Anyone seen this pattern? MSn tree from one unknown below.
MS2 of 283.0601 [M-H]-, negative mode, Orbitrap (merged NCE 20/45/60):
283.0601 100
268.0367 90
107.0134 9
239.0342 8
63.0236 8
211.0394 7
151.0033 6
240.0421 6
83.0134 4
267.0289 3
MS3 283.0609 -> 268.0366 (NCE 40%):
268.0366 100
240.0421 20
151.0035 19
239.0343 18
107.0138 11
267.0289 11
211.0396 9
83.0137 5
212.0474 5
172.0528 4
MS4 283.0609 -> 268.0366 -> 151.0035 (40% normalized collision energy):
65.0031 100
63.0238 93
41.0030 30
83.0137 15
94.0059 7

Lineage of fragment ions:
C16H11O5- -(CH3)-> C15H8O5-
Formula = C16H12O5
Class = Flavonoids / O-methylated flavonoids
Smiles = COc1ccc(-c2cc(=O)c3c(O)cc(O)cc3o2)cc1
Name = acacetin
Reported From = Ginkgo biloba, Carthamus tinctorius, Volkameria inermis, Salvia yosgadensis and others
